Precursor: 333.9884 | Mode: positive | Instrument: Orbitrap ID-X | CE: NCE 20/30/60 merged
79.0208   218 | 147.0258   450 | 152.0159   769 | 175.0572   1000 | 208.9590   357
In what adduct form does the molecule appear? [M+H]+. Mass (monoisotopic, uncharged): 332.9823. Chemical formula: C15H12BrNOS. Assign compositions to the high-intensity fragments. 208.9590 C9H6BrO+, 152.0159 C7H6NOS+, 147.0258 C9H7S+. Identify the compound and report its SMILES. O=C1CC(c2ccccc2Br)Sc2ccccc2N1.
